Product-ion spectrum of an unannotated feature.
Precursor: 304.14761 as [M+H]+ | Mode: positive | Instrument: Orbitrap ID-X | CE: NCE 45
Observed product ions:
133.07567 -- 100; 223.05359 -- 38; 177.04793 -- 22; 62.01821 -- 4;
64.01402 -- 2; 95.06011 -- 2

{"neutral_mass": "303.1405", "formula": "C16H21N3OS", "smiles": "Cc1ccc(-c2nc(C(=O)N3CCCCC3C)cs2)n1C"}
